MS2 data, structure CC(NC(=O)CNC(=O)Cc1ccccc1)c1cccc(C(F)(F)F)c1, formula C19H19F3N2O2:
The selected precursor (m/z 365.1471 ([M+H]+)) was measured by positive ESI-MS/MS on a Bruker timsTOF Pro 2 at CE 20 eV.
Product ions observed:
strong (>30%): 148.0763 173.0582 176.0711 247.1059
medium (5-30%): 120.0813 190.0845 193.0976
weak (<5%): 75.0557 91.0548 175.0874 365.1469
